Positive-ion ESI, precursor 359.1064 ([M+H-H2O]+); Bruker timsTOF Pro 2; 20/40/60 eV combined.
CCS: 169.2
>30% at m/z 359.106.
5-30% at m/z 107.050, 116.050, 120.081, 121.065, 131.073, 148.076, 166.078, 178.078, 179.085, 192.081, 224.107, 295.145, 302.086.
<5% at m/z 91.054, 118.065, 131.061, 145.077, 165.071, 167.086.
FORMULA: C18H20N2O5S
GROUPS: carboxylic acid; amide; sulfonamide; benzene ring
SMILES: CNS(=O)(=O)c1ccc(CCC(=O)NCc2ccc(C(=O)O)cc2)cc1
